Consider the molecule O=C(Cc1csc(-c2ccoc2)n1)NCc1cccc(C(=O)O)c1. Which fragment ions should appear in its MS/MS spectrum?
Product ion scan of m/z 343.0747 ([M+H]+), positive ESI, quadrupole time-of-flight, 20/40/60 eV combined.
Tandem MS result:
strong (>30%): 135.045 [C8H7O2+] 164.017 [C8H6NOS+] 343.075 [C17H15N2O4S+]
medium (5-30%): 70.995 77.038 [C6H5+] 79.054 [C6H7+] 94.029 107.049 [C7H7O+] 134.061 [C8H8NO+] 166.013 192.012 [C9H6NO2S+] 298.054 325.064 [C17H13N2O3S+]
weak (<5%): 89.038 [C7H5+] 91.054 [C7H7+] 106.065 [C7H8N+] 152.072 [C8H10NO2+] 254.063 280.042 [C16H10NO2S+] 297.070 [C16H13N2O2S+]
